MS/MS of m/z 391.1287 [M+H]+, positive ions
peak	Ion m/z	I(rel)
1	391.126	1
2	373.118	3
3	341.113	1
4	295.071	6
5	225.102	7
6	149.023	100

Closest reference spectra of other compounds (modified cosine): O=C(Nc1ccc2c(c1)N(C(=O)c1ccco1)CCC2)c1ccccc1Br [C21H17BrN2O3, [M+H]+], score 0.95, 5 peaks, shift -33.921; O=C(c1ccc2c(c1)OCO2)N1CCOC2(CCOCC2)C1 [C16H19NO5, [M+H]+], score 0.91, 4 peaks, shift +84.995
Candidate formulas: C22H18N2O5 (-0.4 ppm), C13H20FN6O5P (-0.7 ppm), C14H23Cl2F3N4O (+3.4 ppm); 78 CHNOPSFCl formulas within 5 ppm
Q: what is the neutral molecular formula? C22H18N2O5
Which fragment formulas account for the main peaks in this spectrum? 373.118 C22H17N2O4+, 295.071 C16H11N2O4+, 225.102 C14H13N2O+, 149.023 C8H5O3+
Enter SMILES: O=C(Nc1ccc2c(c1)N(C(=O)c1ccco1)CCC2)c1ccc2c(c1)OCO2
Which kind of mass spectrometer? Orbitrap ID-X
Which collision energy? NCE 30%
